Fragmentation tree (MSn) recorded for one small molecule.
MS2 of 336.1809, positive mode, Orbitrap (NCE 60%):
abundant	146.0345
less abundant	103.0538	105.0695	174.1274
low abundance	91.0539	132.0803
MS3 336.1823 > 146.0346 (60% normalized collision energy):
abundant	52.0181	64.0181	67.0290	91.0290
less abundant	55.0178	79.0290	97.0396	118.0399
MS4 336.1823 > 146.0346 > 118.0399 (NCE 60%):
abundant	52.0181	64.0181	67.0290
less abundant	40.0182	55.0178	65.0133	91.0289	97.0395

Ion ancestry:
C19H22N5O+ -(C12H18N2)-> C7H4N3O+ -(CO)-> C6H4N3+
1. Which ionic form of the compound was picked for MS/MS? [M+H]+
2. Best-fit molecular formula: C19H21N5O
3. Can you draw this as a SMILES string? O=C(NC(CN1CCCC1)c1ccccc1)c1cnn2ccncc12
